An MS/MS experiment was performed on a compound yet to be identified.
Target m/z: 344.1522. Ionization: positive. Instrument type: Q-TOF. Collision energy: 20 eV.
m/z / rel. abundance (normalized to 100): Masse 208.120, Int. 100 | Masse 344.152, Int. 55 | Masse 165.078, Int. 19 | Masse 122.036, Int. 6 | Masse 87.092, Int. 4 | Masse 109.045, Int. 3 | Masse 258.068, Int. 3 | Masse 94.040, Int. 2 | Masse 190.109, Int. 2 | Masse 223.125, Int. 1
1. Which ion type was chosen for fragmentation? [M+H]+
2. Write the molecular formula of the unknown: C17H18FN5O2
3. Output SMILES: Nc1nccnc1C(=O)N1CCN(C(=O)Cc2ccc(F)cc2)CC1
